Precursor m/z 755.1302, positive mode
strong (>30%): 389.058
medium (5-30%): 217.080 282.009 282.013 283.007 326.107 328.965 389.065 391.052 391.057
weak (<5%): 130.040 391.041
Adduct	[2M+Na]+
Neutral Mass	366.0708
Formula	C16H18N2O4S2
Smiles	Cc1ccc(OCc2nc(C(=O)NC3CCS(=O)(=O)C3)cs2)cc1
Instrument	Bruker timsTOF Pro 2
Collision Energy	60 eV
Ccs	253.7
